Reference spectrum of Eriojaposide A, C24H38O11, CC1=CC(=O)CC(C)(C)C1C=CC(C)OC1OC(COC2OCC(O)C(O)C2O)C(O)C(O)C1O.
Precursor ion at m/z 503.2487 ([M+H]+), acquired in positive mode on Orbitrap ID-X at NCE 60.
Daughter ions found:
81.0696	86	C6H9+
107.0853	257	C8H11+
109.0646	83	C7H9O+
121.1010	175	C9H13+
133.1010	999	C10H13+
135.0803	209	C9H11O+
137.0960	798	C9H13O+
149.1324	156	C11H17+
